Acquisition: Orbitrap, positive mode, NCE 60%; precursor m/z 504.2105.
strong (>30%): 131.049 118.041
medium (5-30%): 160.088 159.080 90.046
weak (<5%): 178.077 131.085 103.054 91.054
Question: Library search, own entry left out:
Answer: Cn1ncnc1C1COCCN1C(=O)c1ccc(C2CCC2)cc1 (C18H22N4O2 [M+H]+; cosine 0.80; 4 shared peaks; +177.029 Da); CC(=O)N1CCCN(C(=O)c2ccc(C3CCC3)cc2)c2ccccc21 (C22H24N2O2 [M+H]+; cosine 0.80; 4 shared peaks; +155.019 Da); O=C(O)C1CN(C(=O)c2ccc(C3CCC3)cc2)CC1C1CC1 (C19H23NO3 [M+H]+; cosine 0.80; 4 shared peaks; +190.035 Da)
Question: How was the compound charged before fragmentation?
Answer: [M+H]+
Question: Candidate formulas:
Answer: C26H28F3N3O4 (+0.1 ppm), C27H24F3N7 (-2.6 ppm), C16H35ClF4N5O4P (-3.8 ppm), C26H31F2N3O3S (-4.4 ppm); 143 CHNOPSFCl formulas within 5 ppm
Question: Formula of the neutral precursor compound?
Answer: C26H28F3N3O4
Question: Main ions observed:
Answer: 159.080 C11H11O+, 131.049 C9H7O+, 91.054 C7H7+
Question: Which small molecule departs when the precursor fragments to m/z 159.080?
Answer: C15H18F3N3O3
Question: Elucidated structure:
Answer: c1cc(C(=O)NCCC(=O)O)ccc1C(CCC)Oc1cc(C)c(-n2cc(C(F)(F)F)cn2)c(C)c1
Question: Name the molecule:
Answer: glucagon receptor antagonists-4
